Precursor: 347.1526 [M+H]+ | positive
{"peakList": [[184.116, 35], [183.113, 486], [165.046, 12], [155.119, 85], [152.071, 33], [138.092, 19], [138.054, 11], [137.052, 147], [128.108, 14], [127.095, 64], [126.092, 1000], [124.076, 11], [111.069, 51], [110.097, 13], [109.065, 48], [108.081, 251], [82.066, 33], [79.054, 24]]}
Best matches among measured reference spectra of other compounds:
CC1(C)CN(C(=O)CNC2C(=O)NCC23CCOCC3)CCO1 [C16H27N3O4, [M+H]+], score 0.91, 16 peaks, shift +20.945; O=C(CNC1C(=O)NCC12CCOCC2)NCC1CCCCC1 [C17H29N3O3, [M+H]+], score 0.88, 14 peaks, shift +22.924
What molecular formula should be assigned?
C17H19FN4O3
Main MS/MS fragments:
183.113 C9H15N2O2+; 126.092 C7H12NO+; 108.081 C7H10N+
Proposed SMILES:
O=C1NCC2(CCOCC2)C1NCc1nc(-c2ccccc2F)no1
Instrument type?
Bruker timsTOF Pro 2
Collision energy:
40 eV
Collision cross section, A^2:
178.1
